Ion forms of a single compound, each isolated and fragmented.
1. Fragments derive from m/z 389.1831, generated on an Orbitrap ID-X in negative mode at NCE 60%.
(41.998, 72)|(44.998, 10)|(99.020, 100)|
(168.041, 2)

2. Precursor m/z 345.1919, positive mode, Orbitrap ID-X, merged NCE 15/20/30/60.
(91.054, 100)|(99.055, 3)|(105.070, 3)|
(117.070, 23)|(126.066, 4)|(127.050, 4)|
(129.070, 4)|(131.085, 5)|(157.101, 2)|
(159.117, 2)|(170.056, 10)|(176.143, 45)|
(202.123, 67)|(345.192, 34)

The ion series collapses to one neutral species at 344.1849 from 389.1831 as [M+HCOO]-; 344.1846 from 345.1919 as [M+H]+.
Formula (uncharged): C18H24N4O3
Assign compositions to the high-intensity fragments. from the [M+H]+ precursor, 202.123 C13H16NO+; 176.143 C12H18N+; 170.056 C6H8N3O3+; 117.070 C9H9+; 91.054 C7H7+
Enter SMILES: C(CNC(=O)N1CCC(Cc2ccccc2)CC1)N1C(=O)CNC1=O
